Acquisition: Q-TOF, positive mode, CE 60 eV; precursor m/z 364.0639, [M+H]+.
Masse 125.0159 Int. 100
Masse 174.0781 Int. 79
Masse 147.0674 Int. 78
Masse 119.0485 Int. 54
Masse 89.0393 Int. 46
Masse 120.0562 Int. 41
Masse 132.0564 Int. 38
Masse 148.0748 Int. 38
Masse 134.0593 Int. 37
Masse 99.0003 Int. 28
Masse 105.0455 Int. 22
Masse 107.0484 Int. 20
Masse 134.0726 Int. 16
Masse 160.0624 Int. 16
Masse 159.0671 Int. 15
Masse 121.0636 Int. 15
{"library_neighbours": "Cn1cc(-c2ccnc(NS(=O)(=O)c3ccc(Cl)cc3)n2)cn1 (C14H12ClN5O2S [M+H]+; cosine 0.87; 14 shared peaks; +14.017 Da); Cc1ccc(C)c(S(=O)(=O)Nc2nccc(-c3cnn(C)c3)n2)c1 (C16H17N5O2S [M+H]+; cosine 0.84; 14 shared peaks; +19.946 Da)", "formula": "C15H14ClN5O2S", "precursor_ion": "C15H15ClN5O2S+", "fragments": "174.0781 C8H8N5+, 160.0624 C7H6N5+, 147.0674 C7H7N4+, 125.0159 C7H6Cl+, 89.0393 C7H5+", "diagnostic_ions": "125.0159 = chlorobenzyl", "name": "2-chloro-4-methyl-N-[4-(1-methyl-1H-pyrazol-4-yl)pyrimidin-2-yl]benzene-1-sulfonamide", "smiles": "Cc1ccc(S(=O)(=O)Nc2nccc(-c3cnn(C)c3)n2)c(Cl)c1"}
